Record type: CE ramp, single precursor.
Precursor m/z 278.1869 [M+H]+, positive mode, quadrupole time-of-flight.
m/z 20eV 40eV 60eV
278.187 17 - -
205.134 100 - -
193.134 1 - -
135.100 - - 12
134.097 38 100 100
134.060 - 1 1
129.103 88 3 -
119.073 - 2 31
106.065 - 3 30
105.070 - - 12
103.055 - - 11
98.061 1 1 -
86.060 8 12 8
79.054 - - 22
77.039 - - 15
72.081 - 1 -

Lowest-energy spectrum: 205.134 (C12H17N2O+) on top. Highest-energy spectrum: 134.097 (C9H12N+) on top.
{"fragments": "205.134 C12H17N2O+, 134.097 C9H12N+, 129.103 C6H13N2O+, 119.073 C8H9N+, 106.065 C7H8N+, 105.070 C8H9+, 103.055 C8H7+, 86.060 C4H8NO+", "formula": "C15H23N3O2", "name": "3-({[(3-ethylphenyl)carbamoyl]methyl}(methyl)amino)-N-methylpropanamide", "smiles": "CCc1cccc(NC(=O)CN(C)CCC(=O)NC)c1"}
